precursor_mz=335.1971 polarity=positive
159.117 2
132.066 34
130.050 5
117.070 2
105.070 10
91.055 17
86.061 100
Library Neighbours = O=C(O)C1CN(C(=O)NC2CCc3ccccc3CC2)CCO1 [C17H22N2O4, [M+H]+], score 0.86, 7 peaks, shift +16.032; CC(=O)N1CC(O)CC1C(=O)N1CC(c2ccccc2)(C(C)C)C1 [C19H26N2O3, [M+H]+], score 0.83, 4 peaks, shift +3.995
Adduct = [M+H]+
Neutral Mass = 334.1893
Formula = C18H26N2O4
Precursor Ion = C18H27N2O4+
Fragments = 132.066 C5H10NO3+, 91.055 C7H7+, 86.061 C4H8NO+
Smiles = CC(C)C(CNC(=O)N1CCOC(C(=O)O)C1)Cc1ccccc1
Name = 4-[(2-benzyl-3-methylbutyl)carbamoyl]morpholine-2-carboxylic acid
Instrument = Bruker timsTOF Pro 2
Collision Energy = 40 eV
Ccs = 177.1
